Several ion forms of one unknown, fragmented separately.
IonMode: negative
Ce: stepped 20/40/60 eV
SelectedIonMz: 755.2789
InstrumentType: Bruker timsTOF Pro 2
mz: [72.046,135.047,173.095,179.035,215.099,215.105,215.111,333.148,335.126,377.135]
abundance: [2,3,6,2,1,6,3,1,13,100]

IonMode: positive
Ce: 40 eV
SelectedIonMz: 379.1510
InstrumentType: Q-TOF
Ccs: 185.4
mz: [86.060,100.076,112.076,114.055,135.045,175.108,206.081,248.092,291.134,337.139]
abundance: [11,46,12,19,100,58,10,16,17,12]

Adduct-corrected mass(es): 378.1431 from 755.2789 as [2M-H]-, 378.1437 from 379.1510 as [M+H]+.
Question: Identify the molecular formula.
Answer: C18H22N2O7
Question: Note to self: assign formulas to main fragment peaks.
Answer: from the [2M-H]- precursor, 377.135 C18H21N2O7-, 335.126 C16H19N2O6-, 215.105 C9H15N2O4-, 173.095 C7H13N2O3-, 135.047 C8H7O2-
Question: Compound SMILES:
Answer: CC(=O)N(CC(=O)O)CC1CN(C(=O)Cc2ccc3c(c2)OCO3)CCO1
Question: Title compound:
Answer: 2-[N-({4-[2-(1,3-dioxaindan-5-yl)acetyl]morpholin-2-yl}methyl)acetamido]acetic acid
